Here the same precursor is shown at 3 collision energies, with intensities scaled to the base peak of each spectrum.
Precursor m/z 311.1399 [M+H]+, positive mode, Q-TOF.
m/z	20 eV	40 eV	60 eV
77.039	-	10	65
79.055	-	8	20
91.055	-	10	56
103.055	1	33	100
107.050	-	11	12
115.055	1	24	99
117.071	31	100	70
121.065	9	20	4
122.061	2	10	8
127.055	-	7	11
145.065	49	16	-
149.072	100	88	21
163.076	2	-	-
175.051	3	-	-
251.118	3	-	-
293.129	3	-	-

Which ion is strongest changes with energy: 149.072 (C8H9N2O+) at the low end, 103.055 (C8H7+) at the high end.
FRAGMENTS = 149.072 C8H9N2O+; 121.065 C8H9O+; 117.071 C9H9+; 115.055 C9H7+; 107.050 C7H7O+; 103.055 C8H7+; 91.055 C7H7+; 79.055 C6H7+
FORMULA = C18H18N2O3
SMILES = Cc1cc(-c2noc(CC(O)Cc3ccccc3)n2)ccc1O
